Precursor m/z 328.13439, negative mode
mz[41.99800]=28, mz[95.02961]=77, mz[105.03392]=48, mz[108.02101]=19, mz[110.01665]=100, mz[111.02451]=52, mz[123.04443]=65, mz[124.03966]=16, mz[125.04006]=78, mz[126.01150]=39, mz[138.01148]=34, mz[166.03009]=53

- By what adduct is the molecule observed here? [M-H]-
- Exact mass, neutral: 329.1427
- Candidate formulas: C9H18F3N7O3 (-2.0 ppm), C19H20FNO3 (-3.2 ppm), C10H22F2N5O3P (-3.5 ppm), C11H22ClF2N5O2 (-4.1 ppm); 24 CHNOPSFCl formulas within 5 ppm
- Formula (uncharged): C19H20FNO3
- Fragment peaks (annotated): 124.03966 C6H6NO2-; 108.02101 C6H4O2-; 105.03392 C7H5O-; 95.02961 C6H4F-; 41.99800 CNO-
- Which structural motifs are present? amide, alcohol, methoxy, benzene ring, aryl fluoride
- Which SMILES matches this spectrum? COc1ccc(C(=O)NCC(O)(c2ccccc2)C2CC2)cc1F
- Instrument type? Orbitrap ID-X
- CE: 60% (normalized)
